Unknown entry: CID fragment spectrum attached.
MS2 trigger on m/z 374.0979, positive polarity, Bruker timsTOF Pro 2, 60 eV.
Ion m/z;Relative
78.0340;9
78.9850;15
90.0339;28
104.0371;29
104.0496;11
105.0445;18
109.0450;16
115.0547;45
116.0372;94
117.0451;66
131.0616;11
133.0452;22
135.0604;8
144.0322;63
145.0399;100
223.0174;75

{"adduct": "[M+H]+", "neutral_mass": "373.0896", "precursor_ion": "C18H17FN3O3S+", "diagnostic_ions": "109.0450 = fluorobenzyl", "formula": "C18H16FN3O3S", "rdbe": "12", "smiles": "CS(=O)(=O)c1nc(C(=O)NC2(c3ccccc3F)CC2)c2ccccn12", "name": "N-[1-(2-fluorophenyl)cyclopropyl]-3-methanesulfonylimidazo[1,5-a]pyridine-1-carboxamide"}
